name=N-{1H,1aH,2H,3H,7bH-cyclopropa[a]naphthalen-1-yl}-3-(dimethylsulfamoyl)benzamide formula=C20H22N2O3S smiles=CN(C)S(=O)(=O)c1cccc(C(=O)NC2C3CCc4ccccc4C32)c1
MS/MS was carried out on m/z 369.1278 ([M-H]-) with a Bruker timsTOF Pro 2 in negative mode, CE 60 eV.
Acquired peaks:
108.0125	999	C2H6NO2S-
63.9623	238	O2S-
64.9702	133	HO2S-
260.1085	43	C18H14NO-
139.9944	40	C6H4O2S-
131.0390	33	C8H5NO-
156.0839	30
152.0505	29	C11H6N-
157.0644	26
CCS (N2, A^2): 201.4
